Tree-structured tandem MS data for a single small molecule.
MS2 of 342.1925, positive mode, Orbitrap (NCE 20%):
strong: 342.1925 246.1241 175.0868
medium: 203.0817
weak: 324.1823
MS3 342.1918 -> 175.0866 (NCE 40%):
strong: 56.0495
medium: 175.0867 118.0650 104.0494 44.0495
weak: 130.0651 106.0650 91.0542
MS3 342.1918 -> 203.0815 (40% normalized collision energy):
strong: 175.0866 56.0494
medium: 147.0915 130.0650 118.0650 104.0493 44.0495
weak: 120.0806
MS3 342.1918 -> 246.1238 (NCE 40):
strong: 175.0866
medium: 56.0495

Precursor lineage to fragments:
C18H24N5O2+ -(C8H13N3O)-> C10H11N2O+
C18H24N5O2+ -(C7H13N3)-> C11H11N2O2+
C18H24N5O2+ -(C5H8N2)-> C13H16N3O2+
How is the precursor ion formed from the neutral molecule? [M+H]+
Give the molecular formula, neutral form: C18H23N5O2
Please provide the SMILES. c1(C)cc(C)nn1CCNC(=O)CN1CCN(c2ccccc2)C1=O
